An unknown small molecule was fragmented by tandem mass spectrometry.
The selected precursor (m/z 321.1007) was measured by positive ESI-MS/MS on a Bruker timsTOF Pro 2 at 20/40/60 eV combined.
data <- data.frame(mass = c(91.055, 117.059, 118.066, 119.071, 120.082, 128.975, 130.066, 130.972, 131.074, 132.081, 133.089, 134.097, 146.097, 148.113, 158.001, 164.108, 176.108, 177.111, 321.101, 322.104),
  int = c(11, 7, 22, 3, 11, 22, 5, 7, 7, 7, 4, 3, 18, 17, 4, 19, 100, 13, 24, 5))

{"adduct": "[M+H]+", "formula": "C16H17ClN2O3", "smiles": "O=C(NCc1ccccc1N1CCOCC1)c1ccc(Cl)o1", "name": "5-chloro-N-{[2-(morpholin-4-yl)phenyl]methyl}furan-2-carboxamide"}
